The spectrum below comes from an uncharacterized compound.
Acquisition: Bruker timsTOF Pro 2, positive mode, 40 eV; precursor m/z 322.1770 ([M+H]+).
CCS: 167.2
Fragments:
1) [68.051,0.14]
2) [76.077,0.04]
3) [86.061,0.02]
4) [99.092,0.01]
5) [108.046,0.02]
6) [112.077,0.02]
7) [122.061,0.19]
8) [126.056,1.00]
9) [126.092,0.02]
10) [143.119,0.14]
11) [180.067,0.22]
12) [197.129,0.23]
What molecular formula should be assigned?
C16H23N3O4
Functional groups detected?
amide, phenol, tertiary amine, pyridine, morpholine, pyrrolidine
Annotated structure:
Cc1cc(O)cc(=O)n1CCC(=O)N1CC2OCCN(C)C2C1
